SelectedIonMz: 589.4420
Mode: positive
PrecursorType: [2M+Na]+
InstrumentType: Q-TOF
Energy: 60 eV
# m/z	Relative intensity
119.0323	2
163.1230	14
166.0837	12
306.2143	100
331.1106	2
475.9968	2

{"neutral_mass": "283.2260", "formula": "C15H29N3O2", "precursor_ion": "C30H58N6NaO4+", "smiles": "C(CNC(=O)N1CCC(N2CCCC2)C1)(OC)C(C)C"}
